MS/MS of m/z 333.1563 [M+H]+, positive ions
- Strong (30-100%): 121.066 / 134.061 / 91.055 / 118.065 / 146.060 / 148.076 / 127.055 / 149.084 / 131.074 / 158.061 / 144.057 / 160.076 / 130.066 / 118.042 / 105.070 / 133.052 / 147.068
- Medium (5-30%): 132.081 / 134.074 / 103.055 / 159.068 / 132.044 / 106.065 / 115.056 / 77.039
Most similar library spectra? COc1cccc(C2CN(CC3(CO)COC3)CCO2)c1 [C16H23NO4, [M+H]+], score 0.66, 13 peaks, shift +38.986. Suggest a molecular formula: C16H20N4O4. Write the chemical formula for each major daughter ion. 146.060 C9H8NO+; 134.061 C8H8NO+; 121.066 C8H9O+; 118.065 C8H8N+; 91.055 C7H7+. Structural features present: methoxy; urea; benzene ring; morpholine. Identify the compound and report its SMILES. COc1cccc(C2CN(C(=O)NCc3nonc3C)CCO2)c1. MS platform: Bruker timsTOF Pro 2. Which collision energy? 60 eV. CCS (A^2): 173.3.
